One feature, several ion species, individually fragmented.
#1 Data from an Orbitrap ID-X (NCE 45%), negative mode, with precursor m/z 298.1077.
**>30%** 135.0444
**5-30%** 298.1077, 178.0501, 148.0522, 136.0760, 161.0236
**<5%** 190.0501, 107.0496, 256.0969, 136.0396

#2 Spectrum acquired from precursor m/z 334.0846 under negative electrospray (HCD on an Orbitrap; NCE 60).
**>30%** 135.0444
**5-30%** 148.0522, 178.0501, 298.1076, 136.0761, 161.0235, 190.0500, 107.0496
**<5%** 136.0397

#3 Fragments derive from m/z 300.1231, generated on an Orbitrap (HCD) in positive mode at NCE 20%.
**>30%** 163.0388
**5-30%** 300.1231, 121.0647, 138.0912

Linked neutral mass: 299.1150 from 298.1077 as [M-H]-; 299.1152 from 334.0846 as [M+Cl]-; 299.1158 from 300.1231 as [M+H]+
Molecular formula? C17H17NO4. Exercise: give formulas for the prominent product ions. from the [M-H]- precursor, 178.0501 C9H8NO3-, 161.0236 C9H5O3-, 148.0522 C9H8O2-, 136.0760 C8H10NO-, 135.0444 C8H7O2-. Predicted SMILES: O=C(C=Cc1ccc(O)c(O)c1)NCCc1ccc(O)cc1. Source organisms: Lycium chinense, Limoniastrum guyonianum, Ceratostigma willmottianum, among others.
